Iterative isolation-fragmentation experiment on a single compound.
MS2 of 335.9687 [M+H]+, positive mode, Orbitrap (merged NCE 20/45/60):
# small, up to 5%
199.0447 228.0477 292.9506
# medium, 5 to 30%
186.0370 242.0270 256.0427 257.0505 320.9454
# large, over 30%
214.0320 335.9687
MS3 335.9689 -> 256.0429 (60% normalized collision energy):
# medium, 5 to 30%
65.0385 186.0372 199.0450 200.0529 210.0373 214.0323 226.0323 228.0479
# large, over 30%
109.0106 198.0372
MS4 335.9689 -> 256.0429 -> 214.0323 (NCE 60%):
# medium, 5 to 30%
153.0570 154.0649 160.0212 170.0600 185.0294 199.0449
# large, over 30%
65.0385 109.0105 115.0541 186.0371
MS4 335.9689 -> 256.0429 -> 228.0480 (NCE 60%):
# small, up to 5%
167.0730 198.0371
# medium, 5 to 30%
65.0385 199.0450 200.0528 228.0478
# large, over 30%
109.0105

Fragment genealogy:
C14H11BrNO2S+ -(BrH)-> C14H10NO2S+ -(C2H2O)-> C12H8NOS+
C14H11BrNO2S+ -(BrH)-> C14H10NO2S+ -(CO)-> C13H10NOS+
Q: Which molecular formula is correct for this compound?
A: C14H10BrNO2S
Q: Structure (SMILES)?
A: COc1cc(-c2nc3ccccc3s2)cc(Br)c1O
